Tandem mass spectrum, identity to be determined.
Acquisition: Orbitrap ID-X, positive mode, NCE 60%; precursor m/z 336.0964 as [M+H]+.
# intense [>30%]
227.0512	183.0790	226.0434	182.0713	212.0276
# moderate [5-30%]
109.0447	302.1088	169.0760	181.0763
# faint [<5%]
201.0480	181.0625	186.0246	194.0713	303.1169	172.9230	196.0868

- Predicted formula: C19H14FN3S
- SMILES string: Cc1cc(-c2cccnc2)c(C#N)c(SCc2cccc(F)c2)n1
